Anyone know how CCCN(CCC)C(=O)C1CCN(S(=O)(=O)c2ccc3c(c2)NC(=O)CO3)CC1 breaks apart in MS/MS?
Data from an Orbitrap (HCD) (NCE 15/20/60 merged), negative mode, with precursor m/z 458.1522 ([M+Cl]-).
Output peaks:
422.1757	100
147.0318	41
394.1797	21
182.9986	20
135.0318	19
458.1525	8
146.0239	6
119.0369	6
